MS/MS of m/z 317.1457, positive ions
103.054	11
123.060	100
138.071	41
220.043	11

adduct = [M+H]+
formula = C18H18F2N2O
smiles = CC(C(=O)Nc1ccc2c(c1F)CCNC2)c1ccccc1F
instrument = Orbitrap ID-X
collision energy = NCE 45
